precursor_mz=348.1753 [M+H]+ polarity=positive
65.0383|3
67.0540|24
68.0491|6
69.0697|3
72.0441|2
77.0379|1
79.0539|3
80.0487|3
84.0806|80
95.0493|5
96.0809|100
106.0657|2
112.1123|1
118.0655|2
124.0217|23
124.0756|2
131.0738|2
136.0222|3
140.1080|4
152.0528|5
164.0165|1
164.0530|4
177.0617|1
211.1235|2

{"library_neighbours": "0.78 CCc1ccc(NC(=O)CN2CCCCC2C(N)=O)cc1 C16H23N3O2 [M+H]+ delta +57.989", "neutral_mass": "347.1667", "formula": "C18H25N3O2S", "fragments": "96.0809 C6H10N+, 84.0806 C5H10N+, 67.0540 C5H7+", "smiles": "CCNC(=O)C1(NCC(=O)N2CCSc3ccccc32)CCCC1", "instrument": "Bruker timsTOF Pro 2", "collision_energy": "60 eV", "ccs": "182.2"}
